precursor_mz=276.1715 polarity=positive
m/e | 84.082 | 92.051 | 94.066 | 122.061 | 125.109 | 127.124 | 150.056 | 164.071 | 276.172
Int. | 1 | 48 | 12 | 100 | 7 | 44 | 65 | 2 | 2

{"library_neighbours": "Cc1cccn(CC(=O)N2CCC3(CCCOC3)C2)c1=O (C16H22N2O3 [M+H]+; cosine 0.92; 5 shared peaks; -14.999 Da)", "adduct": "[M+H]+", "neutral_mass": "275.1634", "formula": "C15H21N3O2", "fragments": "150.056 C8H8NO2+; 122.061 C7H8NO+; 92.051 C6H6N+", "rdbe": "7", "smiles": "Cc1cccn(CC(=O)N2CC3CN(C)CC3C2)c1=O", "instrument": "Bruker timsTOF Pro 2", "collision_energy": "40 eV", "ccs": "158.3"}
